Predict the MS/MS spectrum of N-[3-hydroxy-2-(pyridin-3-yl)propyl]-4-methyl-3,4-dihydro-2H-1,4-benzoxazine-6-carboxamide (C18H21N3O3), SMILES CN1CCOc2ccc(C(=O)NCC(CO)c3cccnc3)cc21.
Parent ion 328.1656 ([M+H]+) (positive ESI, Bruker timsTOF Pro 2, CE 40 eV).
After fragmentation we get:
92.0501 : 0.04 = C6H6N+ / 106.0657 : 0.04 = C7H8N+ / 118.0658 : 0.03 = C8H8N+ / 120.0449 : 0.06 = C7H6NO+ / 120.0814 : 0.06 = C8H10N+ / 133.0527 : 0.04 = C8H7NO+ / 135.0683 : 0.03 = C8H9NO+ / 136.0763 : 0.33 = C8H10NO+ / 148.0765 : 0.71 = C9H10NO+ / 150.0921 : 0.11 = C9H12NO+ / 176.0714 : 1.00 = C10H10NO2+
CCS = 182.8
